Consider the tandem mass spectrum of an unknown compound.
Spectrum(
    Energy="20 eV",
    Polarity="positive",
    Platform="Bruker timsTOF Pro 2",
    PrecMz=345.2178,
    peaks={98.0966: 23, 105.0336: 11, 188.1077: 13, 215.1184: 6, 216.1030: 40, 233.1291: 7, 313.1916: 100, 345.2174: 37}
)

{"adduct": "[M+H]+", "formula": "C20H28N2O3", "smiles": "COC1(C(C)NC(=O)C2CCN(C(=O)c3ccccc3)CC2)CCC1", "name": "1-benzoyl-N-[1-(1-methoxycyclobutyl)ethyl]piperidine-4-carboxamide"}
